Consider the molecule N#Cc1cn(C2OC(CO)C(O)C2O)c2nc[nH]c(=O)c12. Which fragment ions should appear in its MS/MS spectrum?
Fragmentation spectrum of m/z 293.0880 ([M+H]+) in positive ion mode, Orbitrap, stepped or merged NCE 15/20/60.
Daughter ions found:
293.0896, 0.10
161.0459, 1.00
143.0352, 0.16
134.0349, 0.03
133.0494, 0.04
115.0388, 0.03
100.0755, 0.09
85.0281, 0.02
69.0333, 0.03
57.0333, 0.06
55.0177, 0.04
